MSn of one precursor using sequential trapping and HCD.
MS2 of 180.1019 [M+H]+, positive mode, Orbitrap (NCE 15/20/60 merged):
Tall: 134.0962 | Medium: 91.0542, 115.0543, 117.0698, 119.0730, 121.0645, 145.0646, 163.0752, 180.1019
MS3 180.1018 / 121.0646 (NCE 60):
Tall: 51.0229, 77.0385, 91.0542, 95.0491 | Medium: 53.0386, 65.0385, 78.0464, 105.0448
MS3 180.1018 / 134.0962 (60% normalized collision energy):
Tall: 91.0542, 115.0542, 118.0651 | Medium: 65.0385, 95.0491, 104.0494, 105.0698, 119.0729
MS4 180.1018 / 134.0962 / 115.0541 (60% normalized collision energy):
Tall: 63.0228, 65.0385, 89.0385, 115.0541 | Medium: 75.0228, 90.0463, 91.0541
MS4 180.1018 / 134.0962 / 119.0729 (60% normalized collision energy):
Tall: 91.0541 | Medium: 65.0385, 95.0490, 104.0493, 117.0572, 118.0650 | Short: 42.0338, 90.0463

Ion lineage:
C10H14NO2+, minus C2H5NO gives C8H9O+
C10H14NO2+, minus CH2O2 gives C9H12N+, minus H5N gives C9H7+
C10H14NO2+, minus CH2O2 gives C9H12N+, minus CH3 gives C8H9N+
FORMULA	C10H13NO2
SMILES	Cc1ccccc1CC(N)C(=O)O
NAME	2-Amino-3-(o-tolyl)propanoic acid
